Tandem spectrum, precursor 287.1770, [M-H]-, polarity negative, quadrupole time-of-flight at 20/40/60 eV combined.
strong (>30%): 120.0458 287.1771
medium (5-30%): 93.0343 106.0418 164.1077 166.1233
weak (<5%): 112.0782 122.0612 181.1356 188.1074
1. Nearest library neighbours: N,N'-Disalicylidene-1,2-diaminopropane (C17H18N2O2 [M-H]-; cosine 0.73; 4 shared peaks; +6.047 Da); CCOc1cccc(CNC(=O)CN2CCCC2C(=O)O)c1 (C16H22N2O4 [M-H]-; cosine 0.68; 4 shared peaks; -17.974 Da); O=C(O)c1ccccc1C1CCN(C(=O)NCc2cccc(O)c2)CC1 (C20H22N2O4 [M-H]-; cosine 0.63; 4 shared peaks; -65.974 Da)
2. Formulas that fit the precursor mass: C10H24N8S (-0.7 ppm), C17H24N2O2 (+1.7 ppm), C14H25FN2O3 (-2.2 ppm), C10H21FN8O (+7.1 ppm), C14H28N2O2S (-10.0 ppm); 10 CHNOPSFCl formulas within 10 ppm
3. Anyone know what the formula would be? C17H24N2O2
4. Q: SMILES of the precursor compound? c1(CNC2(C(=O)NCC3CC3)CCCC2)cccc(O)c1
5. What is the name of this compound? N-(cyclopropylmethyl)-1-{[(3-hydroxyphenyl)methyl]amino}cyclopentane-1-carboxamide
